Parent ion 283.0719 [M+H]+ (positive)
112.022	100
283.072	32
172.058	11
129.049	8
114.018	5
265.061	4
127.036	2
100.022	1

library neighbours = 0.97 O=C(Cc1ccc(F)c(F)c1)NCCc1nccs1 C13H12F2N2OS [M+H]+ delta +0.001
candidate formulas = C8H10N8O2S (-0.4 ppm), C13H12F2N2OS (+2.8 ppm), C12H17ClF2OS (-3.7 ppm), C7H14F4N2O3S (-5.3 ppm), C15H13ClF2O (+8.2 ppm); 46 CHNOPSFCl formulas within 10 ppm
formula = C13H12F2N2OS
groups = amide, benzene ring, thiazole, aryl fluoride
smiles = O=C(Cc1c(F)cccc1F)NCCc1nccs1
instrument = Bruker timsTOF Pro 2
collision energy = 20 eV
ccs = 158.9
